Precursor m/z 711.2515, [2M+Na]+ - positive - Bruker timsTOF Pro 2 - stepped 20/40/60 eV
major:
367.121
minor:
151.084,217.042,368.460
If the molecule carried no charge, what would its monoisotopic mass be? 344.1307
What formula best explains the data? C17H20N4O2S
What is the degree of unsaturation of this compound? 10
What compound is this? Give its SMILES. Cc1cc(-c2ncccc2NC(=O)NC2C(=O)NCCC2C)cs1
Name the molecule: 3-(4-methyl-2-oxopiperidin-3-yl)-1-[2-(5-methylthiophen-3-yl)pyridin-3-yl]urea
